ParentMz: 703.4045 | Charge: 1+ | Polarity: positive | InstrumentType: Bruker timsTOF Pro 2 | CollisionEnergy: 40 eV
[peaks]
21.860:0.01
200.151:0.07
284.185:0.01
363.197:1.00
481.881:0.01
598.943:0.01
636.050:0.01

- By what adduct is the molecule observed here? [2M+Na]+
- Neutral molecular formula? C17H26F2N4O
- Fragment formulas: 363.197 C17H26F2N4NaO+
- How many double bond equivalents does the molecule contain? 6
